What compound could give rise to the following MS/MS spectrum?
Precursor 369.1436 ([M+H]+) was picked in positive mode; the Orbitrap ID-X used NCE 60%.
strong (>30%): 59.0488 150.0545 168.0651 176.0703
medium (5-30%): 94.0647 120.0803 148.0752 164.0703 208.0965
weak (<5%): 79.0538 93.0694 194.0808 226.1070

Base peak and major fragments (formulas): 176.0703 C10H10NO2+; 150.0545 C8H8NO2+; 59.0488 C3H7O+. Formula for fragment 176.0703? C10H10NO2+. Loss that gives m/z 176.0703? C10H11NO3. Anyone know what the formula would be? C20H20N2O5. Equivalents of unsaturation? 12. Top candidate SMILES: COCCn1c(C)cc(C)c(C(=O)Nc2ccc3occc(=O)c3c2)c1=O.
